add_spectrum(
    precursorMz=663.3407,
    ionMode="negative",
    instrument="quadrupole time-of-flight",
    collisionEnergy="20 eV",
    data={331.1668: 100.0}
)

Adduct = [2M-H]-
Formula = C18H24N2O4
Fragments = 331.1668 C18H23N2O4-
